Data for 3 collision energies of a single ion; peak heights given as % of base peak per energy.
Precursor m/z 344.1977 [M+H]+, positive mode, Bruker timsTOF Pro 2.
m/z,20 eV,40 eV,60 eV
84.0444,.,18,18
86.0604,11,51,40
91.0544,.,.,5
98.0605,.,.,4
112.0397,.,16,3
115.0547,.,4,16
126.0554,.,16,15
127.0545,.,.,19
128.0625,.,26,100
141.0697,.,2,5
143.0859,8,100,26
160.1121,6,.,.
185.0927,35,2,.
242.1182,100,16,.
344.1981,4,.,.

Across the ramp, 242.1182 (C15H16NO2+) is the base peak at the low end and 128.0625 (C10H8+) at the high end.
Fragment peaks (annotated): 242.1182 C15H16NO2+, 185.0927 C8H13N2O3+, 143.0859 C11H11+, 128.0625 C10H8+, 127.0545 C10H7+, 126.0554 C6H8NO2+, 115.0547 C9H7+, 112.0397 C5H6NO2+
Which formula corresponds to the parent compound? C19H25N3O3
Q: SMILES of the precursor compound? C(=O)(CCC(=O)N1CC=C(c2ccccc2)CC1)NCCNC(C)=O
